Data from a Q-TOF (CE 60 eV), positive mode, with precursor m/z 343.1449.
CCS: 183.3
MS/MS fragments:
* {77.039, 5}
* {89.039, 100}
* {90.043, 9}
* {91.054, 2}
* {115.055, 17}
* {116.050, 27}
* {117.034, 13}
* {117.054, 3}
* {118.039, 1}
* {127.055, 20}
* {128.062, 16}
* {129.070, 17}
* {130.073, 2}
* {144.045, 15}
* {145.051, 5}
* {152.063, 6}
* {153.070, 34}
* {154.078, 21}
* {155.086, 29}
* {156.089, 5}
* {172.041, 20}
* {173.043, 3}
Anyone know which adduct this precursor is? [M+H]+. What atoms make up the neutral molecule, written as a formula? C22H18N2O2. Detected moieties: amide; benzene ring. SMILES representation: c1cc(C(=O)NCCc2cccc3ccccc23)ccc1-c1cnco1.
